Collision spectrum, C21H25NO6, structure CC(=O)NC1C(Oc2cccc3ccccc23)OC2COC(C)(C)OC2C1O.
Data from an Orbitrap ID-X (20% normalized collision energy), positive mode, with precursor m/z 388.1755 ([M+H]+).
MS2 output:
strong (>30%): 101.060 [C5H9O2+] 126.055 [C6H8NO2+] 168.065 [C8H10NO3+] 226.107 [C11H16NO4+] 244.118 [C11H18NO5+]
medium (5-30%): 60.044 [C2H6NO+] 109.028 [C6H5O2+] 138.055 [C7H8NO2+] 166.086 [C9H12NO2+] 186.076 [C8H12NO4+]
weak (<5%): 73.065 [C4H9O+] 83.049 [C5H7O+] 98.060 [C5H8NO+] 124.075 [C7H10NO+] 208.097 [C11H14NO3+] 228.102 [C14H14NO2+]
